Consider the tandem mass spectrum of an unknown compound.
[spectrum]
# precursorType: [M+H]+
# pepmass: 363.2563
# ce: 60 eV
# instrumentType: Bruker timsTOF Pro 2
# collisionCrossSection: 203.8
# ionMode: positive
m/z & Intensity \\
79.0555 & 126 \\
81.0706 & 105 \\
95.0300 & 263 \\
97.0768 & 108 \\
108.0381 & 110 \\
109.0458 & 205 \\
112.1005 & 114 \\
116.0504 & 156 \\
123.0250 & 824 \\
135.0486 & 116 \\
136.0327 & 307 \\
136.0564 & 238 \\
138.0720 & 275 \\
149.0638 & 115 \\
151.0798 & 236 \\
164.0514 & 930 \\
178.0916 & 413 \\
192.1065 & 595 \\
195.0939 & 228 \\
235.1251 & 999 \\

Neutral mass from [M+H]+: 363.2563 - 1.0073 = 362.2490 Da.
10 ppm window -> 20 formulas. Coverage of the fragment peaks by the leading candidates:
C20H31FN4O +2.3 ppm, 100%
C23H30N4 +5.5 ppm, 60%
C13H28F2N10 +6.6 ppm, 58%
C23H30N4 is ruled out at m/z 192.1065, a fragment that C20H31FN4O explains as C11H13FN2+.
Fragments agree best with C20H31FN4O, which has 7 rings plus double bonds and a +2.3 ppm error.
Subformula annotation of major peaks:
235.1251 C13H16FN2O+, loss of C7H16N2
192.1065 C11H13FN2+, loss of C9H19N2O
178.0916 C10H11FN2+, loss of C10H21N2O
164.0514 C9H7FNO+, loss of C11H25N3
138.0720 C8H9FN+, loss of C12H23N3O
123.0250 C7H4FO+, loss of C13H28N4
95.0300 C6H4F+, loss of C14H28N4O
So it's CCN1CCN(c2ccc(C(=O)N(C)C3CCC(N)CC3)cc2F)CC1, which fits C20H31FN4O.
This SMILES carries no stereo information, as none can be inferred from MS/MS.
